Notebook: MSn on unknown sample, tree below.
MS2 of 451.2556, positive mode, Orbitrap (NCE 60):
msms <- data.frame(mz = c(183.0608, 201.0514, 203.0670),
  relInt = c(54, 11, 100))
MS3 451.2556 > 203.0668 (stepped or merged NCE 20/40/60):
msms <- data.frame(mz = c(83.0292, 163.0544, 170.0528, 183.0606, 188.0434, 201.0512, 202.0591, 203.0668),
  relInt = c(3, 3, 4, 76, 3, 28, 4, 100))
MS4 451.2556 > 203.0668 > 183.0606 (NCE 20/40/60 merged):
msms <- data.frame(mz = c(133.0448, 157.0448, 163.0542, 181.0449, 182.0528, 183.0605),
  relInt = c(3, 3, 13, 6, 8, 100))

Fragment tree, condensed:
C28H33F2N2O+ -(C15H24N2O)-> C13H9F2+ -(FH)-> C13H8F+
Adduct: [M+H]+
Formula: C28H32F2N2O
Class: Benzenoids > Benzene and substituted derivatives > Diphenylmethanes
Smiles: Fc1ccc(C(OCCN2CCN(CCCc3ccccc3)CC2)c2ccc(F)cc2)cc1
Name: Vanoxerine
